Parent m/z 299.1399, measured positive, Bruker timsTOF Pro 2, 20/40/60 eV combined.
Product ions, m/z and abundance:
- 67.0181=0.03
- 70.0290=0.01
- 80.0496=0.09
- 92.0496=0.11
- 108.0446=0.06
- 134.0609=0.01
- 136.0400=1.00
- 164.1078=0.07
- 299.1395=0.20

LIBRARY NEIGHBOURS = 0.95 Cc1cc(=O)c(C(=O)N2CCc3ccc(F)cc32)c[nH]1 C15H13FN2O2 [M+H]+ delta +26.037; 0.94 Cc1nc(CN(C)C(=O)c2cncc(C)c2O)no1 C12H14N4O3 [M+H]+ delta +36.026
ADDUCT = [M+H]+
CANDIDATE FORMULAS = C14H25ClF2S (-2.5 ppm), C17H18N2O3 (+3.0 ppm), C13H22F3O2P (+5.6 ppm); 32 CHNOPSFCl formulas within 10 ppm
FORMULA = C17H18N2O3
RDBE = 10
SMILES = Cc1ccc2c(c1)N(C(=O)c1c[nH]c(C)cc1=O)CC(C)O2
